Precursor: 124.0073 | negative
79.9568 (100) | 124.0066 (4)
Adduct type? [M-H]-
Neutral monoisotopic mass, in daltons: 125.0147
Chemical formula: C2H7NO3S
Which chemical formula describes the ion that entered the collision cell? C2H6NO3S-
Write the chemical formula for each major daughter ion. 79.9568 O3S-
Proposed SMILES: NCCS(=O)(=O)O
Name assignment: taurine
Which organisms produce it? Homo sapiens, Artemisia herba-alba, among others
Instrument: Orbitrap ID-X
Collision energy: NCE 45
